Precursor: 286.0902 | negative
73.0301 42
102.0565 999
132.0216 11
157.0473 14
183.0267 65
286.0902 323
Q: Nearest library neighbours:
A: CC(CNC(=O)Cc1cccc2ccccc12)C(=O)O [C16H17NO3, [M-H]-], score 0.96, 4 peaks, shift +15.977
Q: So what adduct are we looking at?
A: [M-H]-
Q: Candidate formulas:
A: C13H15F2NO4 (+2.0 ppm), C10H16F3NO5 (-2.0 ppm), C9H22NO5PS (+6.4 ppm), C12H13N7S (+7.5 ppm), C10H19F2NO4S (-9.8 ppm); 32 CHNOPSFCl formulas within 10 ppm
Q: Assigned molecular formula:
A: C13H15F2NO4
Q: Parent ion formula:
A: C13H14F2NO4-
Q: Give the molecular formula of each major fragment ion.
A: 183.0267 C9H5F2O2-; 102.0565 C4H8NO2-; 73.0301 C3H5O2-
Q: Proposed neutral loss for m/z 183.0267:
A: C4H9NO2
Q: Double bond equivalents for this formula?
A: 6
Q: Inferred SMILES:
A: CC(CNC(=O)Cc1ccc(OC(F)F)cc1)C(=O)O
Q: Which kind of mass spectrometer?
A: Bruker timsTOF Pro 2
Q: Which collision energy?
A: 20/40/60 eV combined
Q: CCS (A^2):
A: 158.7
